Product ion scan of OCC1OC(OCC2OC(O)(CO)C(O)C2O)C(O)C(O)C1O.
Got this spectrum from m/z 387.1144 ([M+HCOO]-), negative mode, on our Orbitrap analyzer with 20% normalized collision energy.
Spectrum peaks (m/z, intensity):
large (30-100%): 179.0553, 101.0238, 89.0238 | medium (5-30%): 221.0658, 161.0447, 119.0343, 143.0341, 59.0133
